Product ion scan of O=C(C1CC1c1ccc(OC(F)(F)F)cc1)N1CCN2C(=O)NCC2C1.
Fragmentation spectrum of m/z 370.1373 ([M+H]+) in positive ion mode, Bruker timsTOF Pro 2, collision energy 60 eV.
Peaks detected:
- (115.054,100) C9H7+
- (145.045,17)
- (211.036,16) C11H6F3O+
- (143.049,15) C10H7O+
- (142.042,10)
- (142.098,9) C6H12N3O+
- (144.056,8)
Ion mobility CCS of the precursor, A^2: 187.7
